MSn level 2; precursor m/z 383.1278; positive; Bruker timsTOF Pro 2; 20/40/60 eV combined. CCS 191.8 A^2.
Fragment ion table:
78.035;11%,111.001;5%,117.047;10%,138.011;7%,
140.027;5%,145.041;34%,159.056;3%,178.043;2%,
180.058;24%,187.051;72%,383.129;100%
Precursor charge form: [M+H]+. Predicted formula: C20H19ClN4O2. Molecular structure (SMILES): Cc1onc(-c2ccccn2)c1C(=O)NC1CCN(c2cccc(Cl)c2)C1.
